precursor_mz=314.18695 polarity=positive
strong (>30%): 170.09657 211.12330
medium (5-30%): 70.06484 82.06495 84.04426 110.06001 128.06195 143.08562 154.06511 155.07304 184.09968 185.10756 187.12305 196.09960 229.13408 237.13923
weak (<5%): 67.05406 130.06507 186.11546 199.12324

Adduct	[M+H]+
Candidate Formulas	C18H23N3O2 (+2.1 ppm), C8H24FN9OS (-3.8 ppm), C15H27ClF3N (+4.0 ppm), C13H24ClN7 (+4.8 ppm); 14 CHNOPSFCl formulas within 5 ppm
Formula	C18H23N3O2
Precursor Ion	C18H24N3O2+
Diagnostic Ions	70.06484 = pyrrolinium (proline/pyrrolidine immonium)
Smiles	Cc1cc(C)c2ccnc(N3CC(O)C(CC(N)=O)C3)c2c1C
Instrument	Orbitrap ID-X
Collision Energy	NCE 60
